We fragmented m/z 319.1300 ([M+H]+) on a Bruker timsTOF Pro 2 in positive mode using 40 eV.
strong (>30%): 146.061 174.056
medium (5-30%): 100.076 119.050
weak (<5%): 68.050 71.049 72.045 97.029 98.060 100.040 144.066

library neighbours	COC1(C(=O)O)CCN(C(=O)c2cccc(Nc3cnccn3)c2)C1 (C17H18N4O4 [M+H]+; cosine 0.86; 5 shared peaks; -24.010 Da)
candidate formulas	C9H16ClFN10 (-1.5 ppm), C16H18N2O5 (+3.6 ppm), C10H19N6O4P (+6.9 ppm); 56 CHNOPSFCl formulas within 10 ppm
formula	C16H18N2O5
smiles	COc1ccc2[nH]c(C(=O)N3CCC(OC)(C(=O)O)C3)cc2c1
name	3-methoxy-1-(5-methoxy-1H-indole-2-carbonyl)pyrrolidine-3-carboxylic acid
